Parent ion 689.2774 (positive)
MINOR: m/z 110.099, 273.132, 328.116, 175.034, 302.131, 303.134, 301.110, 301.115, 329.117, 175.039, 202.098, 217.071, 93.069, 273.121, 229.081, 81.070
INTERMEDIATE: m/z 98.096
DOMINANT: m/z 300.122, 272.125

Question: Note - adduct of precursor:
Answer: [2M+H]+
Question: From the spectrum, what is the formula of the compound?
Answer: C16H19F3N2O3
Question: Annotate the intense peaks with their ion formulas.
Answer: 98.096 C6H12N+
Question: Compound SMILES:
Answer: CN(C(=O)COc1cccc(C(F)(F)F)c1)C1(C(N)=O)CCCC1
Question: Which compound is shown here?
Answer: 1-{N-methyl-2-[3-(trifluoromethyl)phenoxy]acetamido}cyclopentane-1-carboxamide
Question: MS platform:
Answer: Bruker timsTOF Pro 2
Question: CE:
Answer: 60 eV
Question: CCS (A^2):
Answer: 236.5
